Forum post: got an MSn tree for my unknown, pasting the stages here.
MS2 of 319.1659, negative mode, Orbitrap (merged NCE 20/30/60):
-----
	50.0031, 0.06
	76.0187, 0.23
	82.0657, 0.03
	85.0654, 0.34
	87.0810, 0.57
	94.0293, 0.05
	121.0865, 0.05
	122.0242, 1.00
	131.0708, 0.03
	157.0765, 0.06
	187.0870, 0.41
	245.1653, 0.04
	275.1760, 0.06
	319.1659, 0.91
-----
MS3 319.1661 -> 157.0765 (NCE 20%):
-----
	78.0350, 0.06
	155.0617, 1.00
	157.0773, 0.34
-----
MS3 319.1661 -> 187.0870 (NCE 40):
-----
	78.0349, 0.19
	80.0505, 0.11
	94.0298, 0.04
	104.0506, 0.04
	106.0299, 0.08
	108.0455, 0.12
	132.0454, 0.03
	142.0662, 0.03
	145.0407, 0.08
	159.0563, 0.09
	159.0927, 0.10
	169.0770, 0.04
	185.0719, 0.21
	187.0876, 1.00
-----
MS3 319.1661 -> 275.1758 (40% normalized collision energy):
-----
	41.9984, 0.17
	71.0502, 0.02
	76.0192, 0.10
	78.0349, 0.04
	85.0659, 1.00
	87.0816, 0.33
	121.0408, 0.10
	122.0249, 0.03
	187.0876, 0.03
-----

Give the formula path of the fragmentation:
C17H23N2O4- -(C7H14O4)-> C10H9N2-
C17H23N2O4- -(C6H12O3)-> C11H11N2O-
C17H23N2O4- -(CO2)-> C16H23N2O2-
Adduct: [M-H]-
Formula: C17H24N2O4
Smiles: CC(C)CCOC1CCN(C(=O)c2ccc(C(=O)O)cn2)CC1
